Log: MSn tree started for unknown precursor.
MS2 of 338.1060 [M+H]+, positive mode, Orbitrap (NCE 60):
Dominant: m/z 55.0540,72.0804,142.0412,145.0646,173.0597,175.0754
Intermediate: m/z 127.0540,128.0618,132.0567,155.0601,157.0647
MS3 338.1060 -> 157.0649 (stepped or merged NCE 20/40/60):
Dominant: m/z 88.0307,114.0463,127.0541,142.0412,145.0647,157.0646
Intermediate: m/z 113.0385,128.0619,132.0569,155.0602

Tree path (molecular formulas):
C16H20NO5S+ -(C5H11NO4S)-> C11H9O+
Deduce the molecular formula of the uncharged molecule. C16H19NO5S
Structure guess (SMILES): COc1ccc(S(=O)(=O)NC(C(=O)O)C(C)C)c2ccccc12
